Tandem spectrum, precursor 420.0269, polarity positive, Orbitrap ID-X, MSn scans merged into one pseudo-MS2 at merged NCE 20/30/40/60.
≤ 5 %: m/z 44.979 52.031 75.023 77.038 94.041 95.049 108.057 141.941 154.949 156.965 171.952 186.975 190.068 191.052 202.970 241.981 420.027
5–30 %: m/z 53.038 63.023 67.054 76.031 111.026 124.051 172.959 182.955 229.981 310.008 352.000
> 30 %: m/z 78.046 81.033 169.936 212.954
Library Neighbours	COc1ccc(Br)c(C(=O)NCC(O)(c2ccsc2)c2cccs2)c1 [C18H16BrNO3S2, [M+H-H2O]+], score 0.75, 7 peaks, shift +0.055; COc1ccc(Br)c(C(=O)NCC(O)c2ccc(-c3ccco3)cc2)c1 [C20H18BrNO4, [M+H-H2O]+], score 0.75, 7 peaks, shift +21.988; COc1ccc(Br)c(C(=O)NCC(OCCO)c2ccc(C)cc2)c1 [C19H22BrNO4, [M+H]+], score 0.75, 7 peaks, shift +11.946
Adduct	[M+H]+
Formula	C19H18BrNO3S
Fragments	212.954 C8H6BrO2+, 81.033 C5H5O+, 78.046 C6H6+
Smiles	COc1ccc(Br)c(C(=O)N(CCc2cccs2)Cc2ccoc2)c1
